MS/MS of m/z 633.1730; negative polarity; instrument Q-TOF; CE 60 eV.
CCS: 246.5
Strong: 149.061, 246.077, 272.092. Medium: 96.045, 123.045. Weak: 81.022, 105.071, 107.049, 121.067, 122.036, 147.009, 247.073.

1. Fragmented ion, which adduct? [2M-H]-
2. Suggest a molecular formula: C16H15NO6
3. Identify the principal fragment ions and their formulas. 272.092 C15H14NO4-, 246.077 C13H12NO4-, 149.061 C9H9O2-, 123.045 C7H7O2-, 96.045 C5H6NO-
4. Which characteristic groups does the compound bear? carboxylic acid; amide; benzene ring; furan
5. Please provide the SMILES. O=C(Cc1ccc2c(c1)OCCO2)NCc1ccc(C(=O)O)o1
